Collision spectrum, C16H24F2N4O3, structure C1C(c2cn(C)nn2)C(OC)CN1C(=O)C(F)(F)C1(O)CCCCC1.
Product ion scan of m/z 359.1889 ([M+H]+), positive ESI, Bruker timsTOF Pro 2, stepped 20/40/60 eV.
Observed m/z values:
above 30% of base peak: [321.1732 139.0558]
5-30%: [359.1895 341.1790 301.1668 121.0452 109.0455 91.0549]
CCS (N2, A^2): 179.8
